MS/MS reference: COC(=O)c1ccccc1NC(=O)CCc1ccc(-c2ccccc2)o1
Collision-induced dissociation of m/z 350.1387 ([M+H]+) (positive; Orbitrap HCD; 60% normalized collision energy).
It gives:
pico m/z 92.049, int. 27 / pico m/z 120.044, int. 527 / pico m/z 128.062, int. 65 / pico m/z 129.070, int. 83 / pico m/z 157.065, int. 999
